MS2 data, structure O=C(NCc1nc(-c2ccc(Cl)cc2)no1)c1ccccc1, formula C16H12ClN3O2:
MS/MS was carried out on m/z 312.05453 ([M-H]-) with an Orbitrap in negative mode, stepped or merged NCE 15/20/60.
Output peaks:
strong (>30%): 175.05044 41.99801 [CNO-] 120.04483 [C7H6NO-]
medium (5-30%): 312.05385 [C16H11ClN3O2-] 148.03969
weak (<5%): 102.03427 [C7H4N-]
